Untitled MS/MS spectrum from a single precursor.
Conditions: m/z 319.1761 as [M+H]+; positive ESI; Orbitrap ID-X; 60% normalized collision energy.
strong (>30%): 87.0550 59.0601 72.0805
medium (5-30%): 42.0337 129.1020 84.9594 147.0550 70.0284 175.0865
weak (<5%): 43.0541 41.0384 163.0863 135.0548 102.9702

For [M+H]+ the neutral molecule weighs 319.1761 - 1.0073 = 318.1688.
Formula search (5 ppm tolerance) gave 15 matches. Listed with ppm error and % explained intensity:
C16H22N4O3 -1.2 ppm, 95%
C11H23ClN8O +1.5 ppm, 86%
C10H23N8O2P +2.1 ppm, 87%
C9H22N10OS -3.3 ppm, 87%
C9H19FN10O2 +3.7 ppm, 90%
Most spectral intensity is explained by C16H22N4O3; it sits at -1.2 ppm with RDBE 8.
Taking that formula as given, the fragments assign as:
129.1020 C6H13N2O+, loss of C10H10N2O2
87.0550 C3H7N2O+, loss of C13H16N2O2
72.0805 C4H10N+, loss of C12H13N3O3
59.0601 C2H7N2+, loss of C14H16N2O3
42.0337 C2H4N+, loss of C14H19N3O3
We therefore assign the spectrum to CCOc1ccc(-c2noc(CN(CC(N)=O)C(C)C)n2)cc1, a compound of formula C16H22N4O3.
